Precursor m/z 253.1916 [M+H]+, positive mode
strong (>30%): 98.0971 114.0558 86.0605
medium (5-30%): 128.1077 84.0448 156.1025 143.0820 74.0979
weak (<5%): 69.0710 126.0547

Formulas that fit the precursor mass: C7H24N8S (-0.6 ppm), C14H24N2O2 (+2.2 ppm), C11H25FN2O3 (-2.4 ppm), C7H21FN8O (+8.3 ppm); 5 CHNOPSFCl formulas within 10 ppm
From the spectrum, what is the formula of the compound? C14H24N2O2
For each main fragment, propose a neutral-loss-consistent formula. 156.1025 C8H14NO2+, 143.0820 C6H11N2O2+, 128.1077 C7H14NO+, 114.0558 C5H8NO2+, 98.0971 C6H12N+, 86.0605 C4H8NO+, 84.0448 C4H6NO+, 74.0979 C4H12N+
The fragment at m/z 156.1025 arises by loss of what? C6H11N
Structure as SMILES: CC(C)N(C)C(=O)C1CC(=O)N(C2CCCC2)C1
Instrument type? Bruker timsTOF Pro 2
Which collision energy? 40 eV
Collision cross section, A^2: 162.5
